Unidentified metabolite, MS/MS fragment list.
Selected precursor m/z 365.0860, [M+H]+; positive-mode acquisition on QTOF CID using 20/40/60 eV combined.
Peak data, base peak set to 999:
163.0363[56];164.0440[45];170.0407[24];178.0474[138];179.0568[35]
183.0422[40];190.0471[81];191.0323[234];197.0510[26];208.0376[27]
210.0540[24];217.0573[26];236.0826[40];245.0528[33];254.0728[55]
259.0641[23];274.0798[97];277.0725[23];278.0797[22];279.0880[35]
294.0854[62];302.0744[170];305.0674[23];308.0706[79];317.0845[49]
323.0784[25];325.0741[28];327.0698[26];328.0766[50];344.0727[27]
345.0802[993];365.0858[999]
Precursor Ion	C16H12F3N4O3+
Fragments	345.0802 C16H11F2N4O3+, 328.0766 C16H10F2N4O2+, 308.0706 C16H9FN4O2+
Formula	C16H11F3N4O3
Rdbe	12
Smiles	c1(C=Cc2cccc(C(F)(F)F)c2)nc2c(=O)[nH]c(=O)n(C)c2nc1O
